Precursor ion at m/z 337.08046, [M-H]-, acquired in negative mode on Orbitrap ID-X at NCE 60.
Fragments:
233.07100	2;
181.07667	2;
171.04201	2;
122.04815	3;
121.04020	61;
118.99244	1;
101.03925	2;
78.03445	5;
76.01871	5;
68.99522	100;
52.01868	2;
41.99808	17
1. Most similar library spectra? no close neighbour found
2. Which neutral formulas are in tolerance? C16H13F3N2O3 (-0.3 ppm), C12H12F2N8S (+1.1 ppm), C13H15ClN6O3 (-5.0 ppm); 53 CHNOPSFCl formulas within 5 ppm
3. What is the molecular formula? C16H13F3N2O3
4. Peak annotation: 122.04815 C6H6N2O-; 121.04020 C6H5N2O-; 78.03445 C5H4N-; 76.01871 C5H2N-; 68.99522 CF3-; 41.99808 CNO-
5. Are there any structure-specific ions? 41.99808 = cyanate
6. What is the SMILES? O=C(O)c1ccc(C(=O)NC(CC(F)(F)F)c2ccccc2)nc1
